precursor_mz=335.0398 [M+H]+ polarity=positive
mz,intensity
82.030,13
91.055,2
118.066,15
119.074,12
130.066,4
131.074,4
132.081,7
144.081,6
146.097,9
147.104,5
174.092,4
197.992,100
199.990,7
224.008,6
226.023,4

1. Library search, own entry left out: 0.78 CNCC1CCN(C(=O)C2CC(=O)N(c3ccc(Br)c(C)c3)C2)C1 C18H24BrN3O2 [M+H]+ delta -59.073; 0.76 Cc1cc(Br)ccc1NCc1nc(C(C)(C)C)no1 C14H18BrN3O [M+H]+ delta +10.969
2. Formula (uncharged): C15H15BrN2O2
3. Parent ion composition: C15H16BrN2O2+
4. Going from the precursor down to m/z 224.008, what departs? C5H5NO2
5. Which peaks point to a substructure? 91.055 = benzyl/tropylium
6. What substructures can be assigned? amide, benzene ring, aryl bromide
7. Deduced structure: Cc1cc(Br)c2c(c1)CCCN2C(=O)Cc1ccon1
8. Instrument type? Bruker timsTOF Pro 2
9. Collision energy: 60 eV
10. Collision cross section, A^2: 163.3
